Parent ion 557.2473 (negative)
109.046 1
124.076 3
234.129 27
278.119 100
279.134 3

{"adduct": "[2M-H]-", "formula": "C15H18FNO3", "precursor_ion": "C30H35F2N2O6-", "fragments": "278.119 C15H17FNO3-; 234.129 C14H17FNO-; 124.076 C7H10NO-", "smiles": "Cc1c(F)cccc1C(=O)N1CCC(CC(=O)O)CC1", "instrument": "Bruker timsTOF Pro 2", "collision_energy": "40 eV", "ccs": "237.1"}
